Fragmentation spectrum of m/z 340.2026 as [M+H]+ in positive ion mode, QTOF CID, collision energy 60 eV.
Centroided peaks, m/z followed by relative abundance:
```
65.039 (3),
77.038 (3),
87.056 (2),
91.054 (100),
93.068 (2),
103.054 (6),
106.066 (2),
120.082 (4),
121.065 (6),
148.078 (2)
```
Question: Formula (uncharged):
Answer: C20H25N3O2
Question: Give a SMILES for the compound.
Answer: CCN1C(=O)CC(CNCc2ccccc2OC)C1c1cccnc1
